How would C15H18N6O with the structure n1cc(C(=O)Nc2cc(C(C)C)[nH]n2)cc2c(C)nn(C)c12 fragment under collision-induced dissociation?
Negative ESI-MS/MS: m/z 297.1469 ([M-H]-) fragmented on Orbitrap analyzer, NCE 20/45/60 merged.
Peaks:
134.0354:12 [C6H4N3O-], 135.0432:10, 146.0717:4 [C8H8N3-], 150.0666:85 [C7H8N3O-], 297.1475:100 [C15H17N6O-]
